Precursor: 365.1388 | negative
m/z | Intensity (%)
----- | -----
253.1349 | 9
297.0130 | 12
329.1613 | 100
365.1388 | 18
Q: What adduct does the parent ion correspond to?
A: [M+Cl]-
Q: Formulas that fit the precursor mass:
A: C17H22N4O3 (+0.6 ppm), C13H27FO8 (+1.2 ppm), C10H22N10OS (-1.4 ppm), C14H26ClF3N2O (+2.5 ppm), C12H22F4N4O2 (+4.6 ppm); 21 CHNOPSFCl formulas within 5 ppm
Q: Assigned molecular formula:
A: C17H22N4O3
Q: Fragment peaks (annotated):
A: 329.1613 C17H21N4O3-
Q: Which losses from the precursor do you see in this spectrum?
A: ClH (hydrogen chloride) to 329.1613
Q: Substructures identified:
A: amide; alcohol; benzene ring
Q: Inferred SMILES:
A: CC(NC(=O)Cn1cc(C2(O)CCOCC2)nn1)c1ccccc1
Q: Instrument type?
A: Orbitrap ID-X
Q: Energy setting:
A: 20% (normalized)
